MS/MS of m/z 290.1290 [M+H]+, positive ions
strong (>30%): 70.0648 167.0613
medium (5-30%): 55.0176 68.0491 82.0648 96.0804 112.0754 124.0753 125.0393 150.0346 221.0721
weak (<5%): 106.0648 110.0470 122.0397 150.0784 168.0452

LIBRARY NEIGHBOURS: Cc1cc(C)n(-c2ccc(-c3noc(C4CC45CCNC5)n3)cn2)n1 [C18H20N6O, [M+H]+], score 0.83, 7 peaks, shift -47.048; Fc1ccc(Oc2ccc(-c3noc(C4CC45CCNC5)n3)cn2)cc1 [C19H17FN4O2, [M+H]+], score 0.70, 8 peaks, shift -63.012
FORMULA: C15H16FN3O2
FRAGMENTS: 167.0613 C8H8FN2O+; 70.0648 C4H8N+; 68.0491 C4H6N+
GROUPS: secondary amine, benzene ring, pyrrolidine, aryl fluoride
SMILES: Fc1ccc(OCc2noc(C3CC34CCNC4)n2)cc1
INSTRUMENT: Orbitrap ID-X
COLLISION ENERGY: NCE 30
